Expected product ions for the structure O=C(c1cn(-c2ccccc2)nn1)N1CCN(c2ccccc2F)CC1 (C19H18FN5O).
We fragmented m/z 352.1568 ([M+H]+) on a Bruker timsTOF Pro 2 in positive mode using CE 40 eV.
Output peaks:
77.039 4
91.054 4
104.050 5 C7H6N+
116.050 5
117.063 7
118.066 8
122.041 6 C7H5FN+
124.056 4 C7H7FN+
130.065 3 C9H8N+
138.072 10 C8H9FN+
144.045 24
144.081 11
146.060 100
150.072 7 C9H9FN+
162.072 4 C10H9FN+
179.098 7 C10H12FN2+
